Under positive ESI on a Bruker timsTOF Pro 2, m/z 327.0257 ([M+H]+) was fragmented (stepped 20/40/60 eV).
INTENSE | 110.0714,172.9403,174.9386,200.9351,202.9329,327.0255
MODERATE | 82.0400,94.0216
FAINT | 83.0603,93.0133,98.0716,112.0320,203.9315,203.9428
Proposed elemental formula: C12H12BrFN4O
Connectivity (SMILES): CCn1cnnc1CNC(=O)c1cc(F)ccc1Br
